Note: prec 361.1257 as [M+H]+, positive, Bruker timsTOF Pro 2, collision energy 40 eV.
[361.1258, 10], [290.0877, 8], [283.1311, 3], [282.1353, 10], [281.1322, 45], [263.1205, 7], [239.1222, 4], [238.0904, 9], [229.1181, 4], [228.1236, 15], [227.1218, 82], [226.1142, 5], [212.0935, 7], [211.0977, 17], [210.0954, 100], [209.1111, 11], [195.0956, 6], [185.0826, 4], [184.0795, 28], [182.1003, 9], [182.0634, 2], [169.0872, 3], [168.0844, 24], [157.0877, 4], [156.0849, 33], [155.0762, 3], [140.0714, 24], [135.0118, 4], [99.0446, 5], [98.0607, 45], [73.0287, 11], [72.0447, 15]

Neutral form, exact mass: 360.1177. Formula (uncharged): C15H24N2O4S2. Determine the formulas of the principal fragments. 281.1322 C14H21N2O2S+, 227.1218 C11H19N2OS+, 210.0954 C11H16NOS+, 184.0795 C9H14NOS+, 168.0844 C9H14NS+, 156.0849 C8H14NS+, 140.0714 C7H10NO2+, 98.0607 C5H8NO+. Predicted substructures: amide, sulfone, morpholine, thiazole. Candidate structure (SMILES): CC(C)(C)c1csc(C2CN(C(=O)CCS(C)(=O)=O)CCO2)n1.
